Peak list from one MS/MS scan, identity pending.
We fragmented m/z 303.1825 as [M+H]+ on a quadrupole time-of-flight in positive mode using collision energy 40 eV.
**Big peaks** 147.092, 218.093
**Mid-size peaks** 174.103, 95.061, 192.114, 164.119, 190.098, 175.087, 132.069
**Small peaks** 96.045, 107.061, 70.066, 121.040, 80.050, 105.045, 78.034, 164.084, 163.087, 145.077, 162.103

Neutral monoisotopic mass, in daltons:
302.1743
Annotated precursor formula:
C16H23N4O2+
Assigned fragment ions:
218.093 C11H12N3O2+; 192.114 C10H14N3O+; 190.098 C10H12N3O+; 175.087 C10H11N2O+; 174.103 C10H12N3+; 164.119 C9H14N3+; 147.092 C9H11N2+; 95.061 C5H7N2+
Annotate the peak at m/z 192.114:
C10H14N3O+
What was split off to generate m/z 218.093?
C5H11N
What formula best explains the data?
C16H22N4O2
Degrees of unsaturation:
8
Substructure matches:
lactam; urea; pyridine
SMILES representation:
O=C(NCCC1CC1)NC1CCCN(c2cccnc2)C1=O
